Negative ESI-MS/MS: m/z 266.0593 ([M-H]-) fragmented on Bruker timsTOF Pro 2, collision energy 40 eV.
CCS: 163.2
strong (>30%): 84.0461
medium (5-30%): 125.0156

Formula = C13H14ClNO3
Fragments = 125.0156 C7H6Cl-; 84.0461 C4H6NO-
Smiles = C(CNC(=O)C1(C(=O)O)CC1)c1ccccc1Cl
